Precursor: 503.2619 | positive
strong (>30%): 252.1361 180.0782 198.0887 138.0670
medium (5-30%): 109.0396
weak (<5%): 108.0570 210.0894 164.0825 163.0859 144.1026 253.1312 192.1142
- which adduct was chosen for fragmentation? [2M+H]+
- Formula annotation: C12H17N3O3
- Precursor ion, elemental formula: C24H35N6O6+
- Suggested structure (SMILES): Cc1cc(C(=O)N(CCC(=O)O)CC2CC2)n[nH]1
- Instrument: Bruker timsTOF Pro 2
- Energy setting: 40 eV
- CCS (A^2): 215.9
